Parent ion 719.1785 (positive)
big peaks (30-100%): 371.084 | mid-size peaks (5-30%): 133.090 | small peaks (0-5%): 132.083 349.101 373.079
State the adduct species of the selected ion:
[2M+Na]+
Neutral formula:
C17H17FN2O3S
Propose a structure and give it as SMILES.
CC(=O)Nc1cc(S(=O)(=O)Nc2ccc3c(c2)CCC3)ccc1F
Compound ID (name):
N-{5-[(2,3-dihydro-1H-inden-5-yl)sulfamoyl]-2-fluorophenyl}acetamide
Which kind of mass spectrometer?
Bruker timsTOF Pro 2
Which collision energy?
40 eV
Collision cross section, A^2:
260.9
